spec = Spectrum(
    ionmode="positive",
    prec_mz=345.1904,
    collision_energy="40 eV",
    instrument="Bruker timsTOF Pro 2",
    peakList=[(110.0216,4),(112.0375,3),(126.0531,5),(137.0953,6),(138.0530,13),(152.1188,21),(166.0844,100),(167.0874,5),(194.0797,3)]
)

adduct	[M+H]+
fragments	166.0844 C7H11F3N+, 138.0530 C5H7F3N+, 126.0531 C4H7F3N+, 112.0375 C3H5F3N+, 110.0216 C3H3F3N+
formula	C16H23F3N4O
smiles	C1C(C(=O)N(C)c2cccnc2N(C)C)CCCN1CC(F)(F)F
